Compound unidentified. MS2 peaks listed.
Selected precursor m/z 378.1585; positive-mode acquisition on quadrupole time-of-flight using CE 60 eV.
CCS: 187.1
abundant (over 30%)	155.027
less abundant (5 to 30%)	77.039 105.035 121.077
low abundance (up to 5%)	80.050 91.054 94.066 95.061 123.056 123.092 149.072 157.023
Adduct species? [M+H]+
Monoisotopic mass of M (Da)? 377.1506
Top-ranked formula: C19H24ClN3O3
Deduced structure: C(c1ccc(OC)c(Cl)c1)N(C)C(=O)c1c2c(nn1C)C(C)OC(C)C2
